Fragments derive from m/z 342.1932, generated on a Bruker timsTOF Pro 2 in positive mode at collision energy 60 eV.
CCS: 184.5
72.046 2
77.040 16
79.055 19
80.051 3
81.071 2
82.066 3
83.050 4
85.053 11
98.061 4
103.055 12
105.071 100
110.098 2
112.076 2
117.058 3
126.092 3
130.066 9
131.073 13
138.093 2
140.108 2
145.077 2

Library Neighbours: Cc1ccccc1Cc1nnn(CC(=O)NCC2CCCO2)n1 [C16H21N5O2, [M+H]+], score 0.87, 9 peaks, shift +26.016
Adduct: [M+H]+
Neutral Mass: 341.1852
Formula: C18H23N5O2
Fragments: 131.073 C9H9N+; 105.071 C8H9+; 103.055 C8H7+; 98.061 C5H8NO+; 85.053 C2H5N4+; 83.050 C5H7O+; 79.055 C6H7+; 77.040 C6H5+
Diagnostic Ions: 77.040 = phenyl
Smiles: C1(C2CC2)COCCN1C(=O)Cn1nnc(Cc2ccccc2C)n1
